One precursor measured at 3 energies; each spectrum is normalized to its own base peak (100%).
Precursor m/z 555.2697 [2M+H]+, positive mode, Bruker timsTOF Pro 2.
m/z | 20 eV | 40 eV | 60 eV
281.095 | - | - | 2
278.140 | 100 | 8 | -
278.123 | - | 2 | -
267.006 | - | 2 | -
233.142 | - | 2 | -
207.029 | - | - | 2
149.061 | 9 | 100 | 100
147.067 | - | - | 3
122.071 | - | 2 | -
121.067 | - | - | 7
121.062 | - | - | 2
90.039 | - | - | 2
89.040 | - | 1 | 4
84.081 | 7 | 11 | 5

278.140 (C15H20NO4+) dominates at low energy and 149.061 (C9H9O2+) at high energy.
State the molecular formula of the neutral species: C15H19NO4. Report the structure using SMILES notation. COCc1cccc(C(=O)N(C2CC2)C(C)C(=O)O)c1.
